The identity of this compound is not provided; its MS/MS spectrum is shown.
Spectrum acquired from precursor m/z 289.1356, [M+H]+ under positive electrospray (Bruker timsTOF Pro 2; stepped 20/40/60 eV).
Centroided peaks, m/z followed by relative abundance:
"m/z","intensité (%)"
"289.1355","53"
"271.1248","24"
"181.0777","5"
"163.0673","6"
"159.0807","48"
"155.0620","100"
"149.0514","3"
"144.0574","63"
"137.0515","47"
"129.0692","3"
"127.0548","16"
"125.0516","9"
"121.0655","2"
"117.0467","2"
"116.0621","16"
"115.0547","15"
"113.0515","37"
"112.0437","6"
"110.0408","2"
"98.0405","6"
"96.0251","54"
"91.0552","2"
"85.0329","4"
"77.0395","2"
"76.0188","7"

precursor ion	C16H18FN2O2+
fragments	271.1248 C16H16FN2O+, 159.0807 C11H11O+, 155.0620 C7H8FN2O+, 144.0574 C10H8O+, 137.0515 C7H6FN2+, 116.0621 C9H8+, 113.0515 C5H6FN2+, 96.0251 C5H3FN+
formula	C16H17FN2O2
rdbe	9
groups	alcohol; methoxy; aniline nitrogen; benzene ring; pyridine; pyrrolidine; aryl fluoride
smiles	c1ccc(C2CC(O)CN2c2ccc(F)cn2)cc1OC
name	1-(5-fluoropyridin-2-yl)-5-(3-methoxyphenyl)pyrrolidin-3-ol
